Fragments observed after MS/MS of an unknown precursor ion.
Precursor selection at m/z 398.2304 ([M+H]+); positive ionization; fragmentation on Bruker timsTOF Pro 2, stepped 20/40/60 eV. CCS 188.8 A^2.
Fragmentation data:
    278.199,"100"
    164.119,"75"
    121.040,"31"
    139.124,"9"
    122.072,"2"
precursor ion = C20H28N7O2+
formula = C20H27N7O2
groups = lactam; tertiary amine; urea; pyridine; piperazine; pyrazole
smiles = Cc1cc(N2CCCC(N3CCN(C(=O)Nc4ccncc4)CC3)C2=O)n(C)n1
